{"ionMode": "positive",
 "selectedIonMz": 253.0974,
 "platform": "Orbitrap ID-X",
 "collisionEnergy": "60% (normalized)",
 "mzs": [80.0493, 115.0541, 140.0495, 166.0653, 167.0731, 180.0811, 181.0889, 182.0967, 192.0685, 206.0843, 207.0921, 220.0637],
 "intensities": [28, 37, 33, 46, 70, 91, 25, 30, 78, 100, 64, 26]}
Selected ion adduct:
[M+H]+
Formula:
C15H12N2O2
Give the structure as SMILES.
Cn1cccc1C=C1C(=O)NC(=O)c2ccccc21
